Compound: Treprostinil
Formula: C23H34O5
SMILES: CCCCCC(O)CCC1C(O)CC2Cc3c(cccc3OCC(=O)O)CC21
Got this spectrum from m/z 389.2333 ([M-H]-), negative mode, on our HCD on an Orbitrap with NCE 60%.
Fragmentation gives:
[120.058, 11]
[143.050, 29]
[213.128, 35]
[231.138, 32]
[287.201, 11]
[311.200, 20]
[313.216, 54]
[331.226, 100]
